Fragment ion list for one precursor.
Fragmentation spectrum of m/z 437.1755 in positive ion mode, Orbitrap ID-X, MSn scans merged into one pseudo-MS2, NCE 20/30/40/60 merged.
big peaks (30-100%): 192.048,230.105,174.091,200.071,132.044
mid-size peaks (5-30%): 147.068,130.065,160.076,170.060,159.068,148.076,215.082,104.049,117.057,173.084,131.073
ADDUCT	[M+H]+
PRECURSOR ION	C22H25N6O2S+
FRAGMENTS	200.071 C12H10NO2+; 174.091 C11H12NO+; 170.060 C11H8NO+; 160.076 C10H10NO+; 159.068 C10H9NO+; 147.068 C9H9NO+; 132.044 C8H6NO+; 130.065 C9H8N+
FORMULA	C22H24N6O2S
RDBE	14
GROUPS	amide; methoxy; thioether; benzene ring; indole
SMILES	CCc1ccccc1-n1nnnc1SCC(=O)NCCc1c[nH]c2cc(OC)ccc12
NAME	2-[1-(2-ethylphenyl)tetrazol-5-yl]sulfanyl-N-[2-(6-methoxy-1H-indol-3-yl)ethyl]acetamide
